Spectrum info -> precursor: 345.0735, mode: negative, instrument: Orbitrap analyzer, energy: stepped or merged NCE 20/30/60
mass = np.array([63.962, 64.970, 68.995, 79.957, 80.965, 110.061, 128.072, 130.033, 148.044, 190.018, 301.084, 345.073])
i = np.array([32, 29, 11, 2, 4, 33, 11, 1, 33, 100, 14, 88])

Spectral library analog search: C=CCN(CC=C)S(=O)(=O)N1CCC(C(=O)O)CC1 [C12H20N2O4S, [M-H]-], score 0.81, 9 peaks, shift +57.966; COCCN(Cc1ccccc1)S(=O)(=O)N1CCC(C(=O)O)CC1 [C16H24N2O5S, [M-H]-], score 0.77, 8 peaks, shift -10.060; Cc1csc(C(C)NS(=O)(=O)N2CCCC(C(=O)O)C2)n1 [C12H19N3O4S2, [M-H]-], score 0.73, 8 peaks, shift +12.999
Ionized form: [M-H]-
Give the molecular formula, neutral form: C11H17F3N2O5S
Detected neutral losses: CO2 (carbon dioxide) to 301.084
Inferred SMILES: N1(S(=O)(=O)N2CCC(O)(C(F)(F)F)C2)CCCC(C(=O)O)C1
